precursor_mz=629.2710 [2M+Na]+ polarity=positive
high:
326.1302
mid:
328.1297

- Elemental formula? C16H21N3OS
- IHD? 8
- Instrument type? Bruker timsTOF Pro 2
- Collision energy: 20 eV
- CCS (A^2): 243.8
